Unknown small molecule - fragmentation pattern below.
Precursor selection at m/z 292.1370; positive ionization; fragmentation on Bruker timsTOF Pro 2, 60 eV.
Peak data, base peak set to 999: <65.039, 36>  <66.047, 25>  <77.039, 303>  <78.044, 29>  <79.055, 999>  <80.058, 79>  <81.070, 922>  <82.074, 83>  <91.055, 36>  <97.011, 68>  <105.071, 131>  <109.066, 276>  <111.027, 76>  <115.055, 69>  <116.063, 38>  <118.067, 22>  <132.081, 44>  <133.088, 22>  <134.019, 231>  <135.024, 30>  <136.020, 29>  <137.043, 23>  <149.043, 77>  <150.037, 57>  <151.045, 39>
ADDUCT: [M+H]+
NEUTRAL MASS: 291.1293
FORMULA: C16H21NO2S
RDBE: 7
SMILES: CC1(CNC(=O)C2C3CCCC32)OCCc2sccc21
NAME: N-({4-methyl-4H,6H,7H-thieno[3,2-c]pyran-4-yl}methyl)bicyclo[3.1.0]hexane-6-carboxamide
